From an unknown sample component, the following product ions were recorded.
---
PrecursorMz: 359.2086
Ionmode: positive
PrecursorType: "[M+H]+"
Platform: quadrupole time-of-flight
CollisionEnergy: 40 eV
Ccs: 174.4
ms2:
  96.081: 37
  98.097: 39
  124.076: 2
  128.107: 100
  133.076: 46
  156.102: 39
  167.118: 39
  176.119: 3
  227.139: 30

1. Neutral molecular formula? C19H26N4O3
2. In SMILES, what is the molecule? COC1CCCCN(CC(=O)NCCn2c(C)nc3ccccc32)C1=O
